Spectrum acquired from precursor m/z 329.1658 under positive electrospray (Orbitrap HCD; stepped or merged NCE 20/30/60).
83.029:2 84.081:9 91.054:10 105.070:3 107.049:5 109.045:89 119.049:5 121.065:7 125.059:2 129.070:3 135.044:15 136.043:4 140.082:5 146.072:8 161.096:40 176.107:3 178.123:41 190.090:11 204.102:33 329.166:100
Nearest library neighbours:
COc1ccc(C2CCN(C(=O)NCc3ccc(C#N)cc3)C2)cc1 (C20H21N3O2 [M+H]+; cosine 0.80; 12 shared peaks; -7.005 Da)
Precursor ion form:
[M+H]+
Formulas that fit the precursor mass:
C12H29N2O4PS (-0.1 ppm), C19H21FN2O2 (-0.6 ppm), C9H19F3N8O2 (+0.7 ppm), C14H22ClFN6 (+2.1 ppm), C14H24N4O3S (+4.9 ppm); 22 CHNOPSFCl formulas within 5 ppm
Formula:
C19H21FN2O2
Fragment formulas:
178.123 C11H16NO+; 161.096 C11H13O+; 109.045 C7H6F+
Common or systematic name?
N-[(4-fluorophenyl)methyl]-3-(4-methoxyphenyl)pyrrolidine-1-carboxamide
Putative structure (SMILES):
COc1ccc(C2CCN(C(=O)NCc3ccc(F)cc3)C2)cc1
